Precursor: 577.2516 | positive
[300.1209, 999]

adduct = [2M+Na]+
formula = C15H19NO4
fragments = 300.1209 C15H19NNaO4+
instrument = Bruker timsTOF Pro 2
collision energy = 20 eV
ccs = 241.6
